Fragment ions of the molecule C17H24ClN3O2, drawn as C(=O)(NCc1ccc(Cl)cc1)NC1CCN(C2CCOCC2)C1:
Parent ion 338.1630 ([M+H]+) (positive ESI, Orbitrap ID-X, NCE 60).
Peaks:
43.018,227 C2H3O+ / 55.054,231 C4H7+ / 57.070,277 C4H9+ / 67.054,555 C5H7+ / 70.065,999 C4H8N+ / 82.065,500 C5H8N+ / 84.080,337 C5H10N+ / 87.091,260 C4H11N2+ / 110.096,739 C7H12N+ / 125.015,475 C7H6Cl+ /
154.122,318 C9H16NO+ / 171.149,397 C9H19N2O+
